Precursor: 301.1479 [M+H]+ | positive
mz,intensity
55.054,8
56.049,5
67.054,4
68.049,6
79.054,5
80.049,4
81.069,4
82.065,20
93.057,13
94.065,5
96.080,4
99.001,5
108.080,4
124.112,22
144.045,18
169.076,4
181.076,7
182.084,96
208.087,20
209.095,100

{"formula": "C16H20N4S", "fragments": "124.112 C8H14N+, 93.057 C6H7N+, 82.065 C5H8N+, 68.049 C4H6N+, 55.054 C4H7+", "smiles": "N(c1nc(-c2ccccc2)ns1)C1CC(C)N(C2CC2)C1", "instrument": "Orbitrap ID-X", "collision_energy": "NCE 60"}
